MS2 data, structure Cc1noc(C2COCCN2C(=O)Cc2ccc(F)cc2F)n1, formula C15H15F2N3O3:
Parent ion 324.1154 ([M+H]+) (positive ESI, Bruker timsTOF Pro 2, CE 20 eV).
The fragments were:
86.0604 100 C4H8NO+
170.0934 44
127.0360 42 C7H5F2+
240.0836 39 C12H12F2NO2+
324.1140 8 C15H16F2N3O3+
85.0399 3 C3H5N2O+
Ion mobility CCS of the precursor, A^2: 167.1
